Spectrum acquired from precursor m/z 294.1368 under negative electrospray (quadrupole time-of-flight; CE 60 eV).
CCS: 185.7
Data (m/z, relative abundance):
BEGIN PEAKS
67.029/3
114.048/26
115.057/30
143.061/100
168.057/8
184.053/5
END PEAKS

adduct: [M-H]-
formula: C16H17N5O
smiles: O=C(NCCCn1cccn1)c1c[nH]nc1-c1ccccc1
